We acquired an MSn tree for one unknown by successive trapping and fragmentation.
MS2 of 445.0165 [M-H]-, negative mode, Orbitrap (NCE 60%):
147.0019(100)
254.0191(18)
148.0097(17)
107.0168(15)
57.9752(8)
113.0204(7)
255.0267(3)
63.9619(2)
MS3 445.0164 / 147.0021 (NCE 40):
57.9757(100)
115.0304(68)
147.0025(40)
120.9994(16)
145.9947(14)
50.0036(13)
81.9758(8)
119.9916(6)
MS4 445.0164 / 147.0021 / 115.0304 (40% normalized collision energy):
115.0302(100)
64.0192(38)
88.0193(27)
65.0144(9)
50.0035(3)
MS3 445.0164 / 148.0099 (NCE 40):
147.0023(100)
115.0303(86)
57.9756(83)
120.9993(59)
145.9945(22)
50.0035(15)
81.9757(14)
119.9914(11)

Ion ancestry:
C17H15F2N2O4S3-, minus C10H12F2O4S2 gives C7H3N2S-, minus S gives C7H3N2-
C17H15F2N2O4S3-, minus C10H11F2O4S2 gives C7H4N2S-
Candidate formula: C17H16F2N2O4S3
Give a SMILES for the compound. CCCS(=O)(=O)c1nc2ccc(NS(=O)(=O)Cc3cc(F)cc(F)c3)cc2s1
Exam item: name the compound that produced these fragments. 1-(3,5-DIFLUOROPHENYL)-N-[2-(PROPANE-1-SULFONYL)-1,3-BENZOTHIAZOL-6-YL]METHANESULFONAMIDE
